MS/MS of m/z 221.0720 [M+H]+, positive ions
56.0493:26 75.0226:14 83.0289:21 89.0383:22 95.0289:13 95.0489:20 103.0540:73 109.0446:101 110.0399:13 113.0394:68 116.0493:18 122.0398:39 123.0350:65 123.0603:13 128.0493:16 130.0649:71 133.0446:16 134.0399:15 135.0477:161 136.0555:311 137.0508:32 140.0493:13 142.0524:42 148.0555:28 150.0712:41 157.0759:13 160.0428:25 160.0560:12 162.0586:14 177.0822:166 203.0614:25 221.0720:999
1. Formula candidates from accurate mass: C11H9FN2O2 (-0.4 ppm), C8H13ClF4 (+2.4 ppm), C6H10ClFN6 (+3.5 ppm), C6H12F4N2S (-4.6 ppm); 7 CHNOPSFCl formulas within 5 ppm
2. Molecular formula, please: C11H9FN2O2
3. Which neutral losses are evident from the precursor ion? CO2 (carbon dioxide) to 177.0822
4. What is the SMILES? Cc1c(C(=O)O)cnn1-c1ccccc1F
5. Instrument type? Orbitrap ID-X
6. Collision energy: stepped or merged NCE 20/45/60
